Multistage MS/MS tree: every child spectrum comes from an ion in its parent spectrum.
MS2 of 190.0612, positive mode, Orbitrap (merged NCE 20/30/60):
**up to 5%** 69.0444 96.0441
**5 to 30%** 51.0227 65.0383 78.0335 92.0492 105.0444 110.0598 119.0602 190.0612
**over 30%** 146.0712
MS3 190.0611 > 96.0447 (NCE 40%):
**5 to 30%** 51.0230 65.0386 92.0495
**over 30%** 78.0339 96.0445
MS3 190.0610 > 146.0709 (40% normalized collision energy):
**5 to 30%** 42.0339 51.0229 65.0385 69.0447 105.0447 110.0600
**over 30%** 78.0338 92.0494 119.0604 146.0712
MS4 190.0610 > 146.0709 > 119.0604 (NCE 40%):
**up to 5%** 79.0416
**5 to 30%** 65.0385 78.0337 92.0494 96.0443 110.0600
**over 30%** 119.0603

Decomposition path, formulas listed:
C9H8N3O2+ -(C4H2N2O)-> C5H6NO+
C9H8N3O2+ -(CO2)-> C8H8N3+ -(CHN)-> C7H7N2+
Adduct: [M+H]+
Formula: C9H7N3O2
Smiles: O=C(O)c1ccc(-n2ccnc2)cn1
